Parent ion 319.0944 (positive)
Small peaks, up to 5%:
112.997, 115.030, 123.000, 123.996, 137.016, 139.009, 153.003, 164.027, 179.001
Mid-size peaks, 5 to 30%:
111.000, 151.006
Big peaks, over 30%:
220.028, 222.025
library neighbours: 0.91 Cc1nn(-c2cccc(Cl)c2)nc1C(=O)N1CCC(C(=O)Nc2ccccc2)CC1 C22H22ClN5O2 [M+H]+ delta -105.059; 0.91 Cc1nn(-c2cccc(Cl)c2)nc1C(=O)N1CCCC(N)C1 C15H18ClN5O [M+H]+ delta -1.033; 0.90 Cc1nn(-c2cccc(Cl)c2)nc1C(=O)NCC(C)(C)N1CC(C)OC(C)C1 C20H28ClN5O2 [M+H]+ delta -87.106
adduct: [M+H-NH3]+
formula: C15H18ClN5O2
fragments: 220.028 C10H7ClN3O+, 111.000 C6H4Cl+
rdbe: 9
groups: amide; benzene ring; aryl chloride
name: 2-{1-[2-(3-chlorophenyl)-5-methyl-2H-1,2,3-triazol-4-yl]-N-(propan-2-yl)formamido}acetamide
smiles: Cc1nn(-c2cccc(Cl)c2)nc1C(=O)N(CC(N)=O)C(C)C
instrument: Bruker timsTOF Pro 2
collision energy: 40 eV
ccs: 175.2
